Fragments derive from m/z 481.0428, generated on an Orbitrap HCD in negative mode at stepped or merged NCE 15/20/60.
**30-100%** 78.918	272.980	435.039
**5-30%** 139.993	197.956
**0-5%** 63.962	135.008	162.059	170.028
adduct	[M+HCOO]-
neutral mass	436.0456
formula	C19H21BrN2O3S
fragments	435.039 C19H20BrN2O3S-; 197.956 C7H5BrNO-; 170.028 C7H8NO2S-; 139.993 C6H4O2S-; 78.918 Br-
neutral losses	CH2O2 (formic acid from the adduct) to 435.039
diagnostic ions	78.918 = bromide
smiles	CN(C1CCCC1)S(=O)(=O)c1ccc(C(=O)Nc2cccc(Br)c2)cc1
